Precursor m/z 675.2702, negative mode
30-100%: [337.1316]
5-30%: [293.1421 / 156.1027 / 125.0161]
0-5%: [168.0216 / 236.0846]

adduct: [2M-H]-
formula: C17H23ClN2O3
smiles: CCN(CC(=O)O)C1CCN(C(=O)c2ccc(Cl)c(C)c2)CC1
name: 2-{[1-(4-chloro-3-methylbenzoyl)piperidin-4-yl](ethyl)amino}acetic acid
instrument: Bruker timsTOF Pro 2
collision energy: 60 eV
ccs: 256.0
